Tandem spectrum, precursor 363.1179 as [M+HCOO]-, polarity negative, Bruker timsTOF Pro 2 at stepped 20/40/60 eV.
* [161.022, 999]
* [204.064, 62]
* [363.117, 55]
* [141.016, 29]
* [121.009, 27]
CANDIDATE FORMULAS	C14H17F3N2O3 (+1.8 ppm), C11H19ClN6O3 (-3.2 ppm), C14H20F2N2O2S (-5.2 ppm), C17H22N2S2 (-8.6 ppm), C14H23ClN2O2S (+8.9 ppm); 55 CHNOPSFCl formulas within 10 ppm
FORMULA	C14H17F3N2O3
SMILES	O=C(NCCOc1ccc(C(F)(F)F)cc1)NC1CCOC1
